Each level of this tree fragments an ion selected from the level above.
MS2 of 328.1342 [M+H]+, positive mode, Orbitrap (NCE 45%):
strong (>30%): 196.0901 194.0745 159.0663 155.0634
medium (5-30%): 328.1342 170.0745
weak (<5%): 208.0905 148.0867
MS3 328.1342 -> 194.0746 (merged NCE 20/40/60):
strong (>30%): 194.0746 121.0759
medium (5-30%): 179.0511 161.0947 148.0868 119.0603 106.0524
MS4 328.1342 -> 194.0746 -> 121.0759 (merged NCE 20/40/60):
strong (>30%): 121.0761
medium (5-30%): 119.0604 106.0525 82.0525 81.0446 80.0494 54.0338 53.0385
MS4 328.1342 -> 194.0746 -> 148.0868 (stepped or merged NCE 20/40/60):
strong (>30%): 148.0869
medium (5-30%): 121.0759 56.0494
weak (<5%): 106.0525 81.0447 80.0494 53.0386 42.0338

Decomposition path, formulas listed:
C15H18N7S+ -(C6H6N4)-> C9H12N3S+ -(CH2S)-> C8H10N3+
- Determine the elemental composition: C15H17N7S
- Connectivity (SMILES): c1(N2CC(N(C)c3cc(C)nc(SC)n3)C2)nccnc1C#N
